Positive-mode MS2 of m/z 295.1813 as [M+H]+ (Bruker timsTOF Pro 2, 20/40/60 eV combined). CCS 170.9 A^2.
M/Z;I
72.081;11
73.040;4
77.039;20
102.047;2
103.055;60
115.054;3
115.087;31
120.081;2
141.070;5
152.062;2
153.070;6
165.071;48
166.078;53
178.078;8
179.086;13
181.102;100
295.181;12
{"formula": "C19H22N2O", "smiles": "O=C(NCC1CC1)NC(Cc1ccccc1)c1ccccc1"}
